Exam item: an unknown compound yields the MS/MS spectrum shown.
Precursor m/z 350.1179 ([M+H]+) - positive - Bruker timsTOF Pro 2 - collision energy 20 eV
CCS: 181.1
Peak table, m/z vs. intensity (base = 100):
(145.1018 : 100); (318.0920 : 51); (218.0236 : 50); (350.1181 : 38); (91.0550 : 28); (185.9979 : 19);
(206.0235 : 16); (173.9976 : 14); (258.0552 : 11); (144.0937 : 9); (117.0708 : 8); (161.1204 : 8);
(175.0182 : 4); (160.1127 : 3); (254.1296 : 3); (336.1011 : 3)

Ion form [M+H]+; neutral M computed as 350.1179 - 1.0073 = 349.1106.
My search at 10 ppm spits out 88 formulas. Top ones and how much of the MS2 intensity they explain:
C16H17ClFN5O +0.2 ppm, 98%
C13H20FN3O5S -0.4 ppm, 98%
C16H16F5NO2 +1.4 ppm, 100%
C16H19N3O4S +2.9 ppm, 99%
Both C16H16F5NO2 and C16H19N3O4S rationalize the MS/MS pattern to the same extent, and the correct formula is C16H19N3O4S (+2.9 ppm, RDBE 9).
Subformula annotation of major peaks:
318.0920 C15H16N3O3S+, loss of methanol (CH4O)
258.0552 C9H12N3O4S+, loss of C7H8
185.9979 C5H4N3O3S+, loss of C11H16O
173.9976 C4H4N3O3S+, loss of C12H16O
145.1018 C11H13+, loss of C5H7N3O4S
144.0937 C11H12+, loss of C5H8N3O4S
91.0550 C7H7+, loss of C9H13N3O4S; benzyl/tropylium
Substructures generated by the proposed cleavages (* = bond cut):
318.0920 *C(=O)c1cc(S(=O)(=O)N2CCCC(c3ccccc3)C2)[nH]n1
145.1018 *CCCC(C*)c1ccccc1
144.0937 *CCCC(C*)c1ccccc1
91.0550 *C(*)c1ccccc1
We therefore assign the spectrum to c1cccc(C2CCCN(S(=O)(=O)c3cc(C(=O)OC)n[nH]3)C2)c1, a compound of formula C16H19N3O4S.
